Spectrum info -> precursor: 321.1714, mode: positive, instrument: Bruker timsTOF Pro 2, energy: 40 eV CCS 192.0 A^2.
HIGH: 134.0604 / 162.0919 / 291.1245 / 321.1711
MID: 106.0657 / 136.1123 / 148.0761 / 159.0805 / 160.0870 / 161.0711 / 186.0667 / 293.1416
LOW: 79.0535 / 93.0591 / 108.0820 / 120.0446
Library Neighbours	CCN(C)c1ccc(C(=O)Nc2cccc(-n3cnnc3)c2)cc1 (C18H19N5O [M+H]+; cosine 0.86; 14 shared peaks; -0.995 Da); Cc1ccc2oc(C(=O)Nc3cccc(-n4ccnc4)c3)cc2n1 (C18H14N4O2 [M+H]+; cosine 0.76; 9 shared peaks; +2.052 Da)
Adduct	[M+H]+
Neutral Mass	320.1637
Candidate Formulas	C19H20N4O (+1.3 ppm), C14H20F4N4 (+5.4 ppm), C13H24F4O4 (+9.5 ppm); 31 CHNOPSFCl formulas within 10 ppm
Formula	C19H20N4O
Precursor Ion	C19H21N4O+
Fragments	291.1245 C17H15N4O+; 186.0667 C10H8N3O+; 162.0919 C10H12NO+; 148.0761 C9H10NO+; 134.0604 C8H8NO+
Name	4-[ethyl(methyl)amino]-N-[3-(1H-imidazol-1-yl)phenyl]benzamide
Smiles	CCN(C)c1ccc(C(=O)Nc2cccc(-n3ccnc3)c2)cc1
